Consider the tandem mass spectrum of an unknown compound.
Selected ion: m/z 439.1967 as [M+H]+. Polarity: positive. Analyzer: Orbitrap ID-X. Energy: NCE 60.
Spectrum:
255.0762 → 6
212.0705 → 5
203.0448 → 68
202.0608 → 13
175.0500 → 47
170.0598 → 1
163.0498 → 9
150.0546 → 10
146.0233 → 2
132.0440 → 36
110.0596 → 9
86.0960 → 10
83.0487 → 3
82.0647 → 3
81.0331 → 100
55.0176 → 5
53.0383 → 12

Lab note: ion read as [M+H]+, so M = 439.1967 - 1.0073 = 438.1894 Da.
Candidates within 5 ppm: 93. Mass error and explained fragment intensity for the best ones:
C17H27N8O4P +0.3 ppm, 100%
C16H23FN10O4 +1.5 ppm, 100%
C23H26N4O5 -2.0 ppm, 100%
Parsimony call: C23H26N4O5 (-2.0 ppm, RDBE 13) beats C17H27N8O4P, which covers the fragments equally but needs more heteroatom kinds.
Candidate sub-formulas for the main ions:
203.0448 C10H7N2O3+, loss of C13H20N2O2
202.0608 C10H8N3O2+, loss of C13H19NO3
175.0500 C9H7N2O2+, loss of C14H20N2O3
132.0440 C8H6NO+, loss of C15H21N3O4
81.0331 C5H5O+, loss of C18H22N4O4
Rough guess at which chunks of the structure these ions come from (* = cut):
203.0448 *C(=O)Cn1c(=O)n(*)c(=O)c2ccccc21
81.0331 *Cc1ccco1
We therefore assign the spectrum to O=C(CCn1c(=O)c2ccccc2n(CC(=O)NC2CCCC2)c1=O)NCc1ccco1, a compound of formula C23H26N4O5.
